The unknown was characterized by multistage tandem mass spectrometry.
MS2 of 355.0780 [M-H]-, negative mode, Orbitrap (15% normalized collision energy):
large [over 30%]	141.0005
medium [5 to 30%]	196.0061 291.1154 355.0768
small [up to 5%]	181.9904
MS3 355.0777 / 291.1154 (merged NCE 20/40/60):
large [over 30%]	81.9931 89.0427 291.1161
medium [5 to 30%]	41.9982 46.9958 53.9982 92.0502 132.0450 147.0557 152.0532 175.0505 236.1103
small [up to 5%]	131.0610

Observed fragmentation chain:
C15H19N2O4S2-, minus O2S gives C15H19N2O2S-
Question: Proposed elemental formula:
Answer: C15H20N2O4S2
Question: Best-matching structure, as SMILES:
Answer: CC(C)(C)SCCNC(=O)CN1C(=O)c2ccccc2S1(=O)=O
Question: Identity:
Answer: N-[2-(tert-butylsulfanyl)ethyl]-2-(1,1-dioxido-3-oxo-1,2-benzisothiazol-2(3H)-yl)acetamide
